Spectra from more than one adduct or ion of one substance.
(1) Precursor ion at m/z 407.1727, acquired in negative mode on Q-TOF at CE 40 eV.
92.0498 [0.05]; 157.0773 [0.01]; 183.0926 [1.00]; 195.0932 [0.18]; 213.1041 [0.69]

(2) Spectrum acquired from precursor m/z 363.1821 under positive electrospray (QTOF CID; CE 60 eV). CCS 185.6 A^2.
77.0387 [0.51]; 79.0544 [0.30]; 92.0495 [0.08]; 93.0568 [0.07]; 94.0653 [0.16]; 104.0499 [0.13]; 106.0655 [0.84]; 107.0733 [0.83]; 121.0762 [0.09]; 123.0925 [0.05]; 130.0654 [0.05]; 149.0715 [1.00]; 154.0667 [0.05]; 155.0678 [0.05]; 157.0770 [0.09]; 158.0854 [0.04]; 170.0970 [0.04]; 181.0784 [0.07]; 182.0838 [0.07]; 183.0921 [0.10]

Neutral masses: 362.1745 from 407.1727 as [M+HCOO]-, 362.1748 from 363.1821 as [M+H]+.
formula: C21H22N4O2
fragments: from the [M+HCOO]- precursor, 213.1041 C13H13N2O-; 195.0932 C13H11N2-; 183.0926 C12H11N2-; 92.0498 C6H6N-
smiles: Cc1cncc(CNC(=O)C2CCOC2c2cnn(-c3ccccc3)c2)c1
